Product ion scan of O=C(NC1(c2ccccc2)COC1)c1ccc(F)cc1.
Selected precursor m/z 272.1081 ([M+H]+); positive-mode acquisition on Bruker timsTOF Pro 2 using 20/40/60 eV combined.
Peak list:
S (>30%): 95.0301, 123.0253, 272.1086 | M (5-30%): 75.0235, 77.0395, 103.0551, 105.0708, 122.0410, 133.0659, 254.0984 | W (<5%): 74.0159, 79.0549, 91.0551, 115.0551, 140.0516
Collision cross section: 159.9
